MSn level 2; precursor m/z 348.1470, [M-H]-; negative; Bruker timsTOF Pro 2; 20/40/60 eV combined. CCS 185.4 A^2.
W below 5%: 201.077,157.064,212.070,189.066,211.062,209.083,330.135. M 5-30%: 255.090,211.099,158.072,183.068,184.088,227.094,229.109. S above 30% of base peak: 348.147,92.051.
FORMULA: C19H19N5O2
SMILES: Cc1nc(-c2cccc(C(=O)NC(C)C(=O)Nc3ccccc3)c2)n[nH]1
NAME: 2-{[3-(5-methyl-1H-1,2,4-triazol-3-yl)phenyl]formamido}-N-phenylpropanamide
